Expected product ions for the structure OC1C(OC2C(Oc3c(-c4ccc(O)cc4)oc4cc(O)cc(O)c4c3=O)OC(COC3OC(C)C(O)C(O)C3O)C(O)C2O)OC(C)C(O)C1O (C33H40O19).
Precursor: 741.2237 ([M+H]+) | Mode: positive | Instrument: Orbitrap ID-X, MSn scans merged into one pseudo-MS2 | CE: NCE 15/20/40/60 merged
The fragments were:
68.9971 <69> <C3HO2+> | 71.0488 <89> <C4H7O+> | 85.0281 <84> <C4H5O2+> | 121.0284 <131> <C7H5O2+> | 129.0544 <80> <C6H9O3+> | 147.0651 <50> <C6H11O4+> | 153.0182 <241> <C7H5O4+> | 157.0648 <37> |
165.0183 <46> <C8H5O4+> | 213.0549 <42> | 287.0553 <1000> <C15H11O6+> | 449.1086 <108> <C21H21O11+>
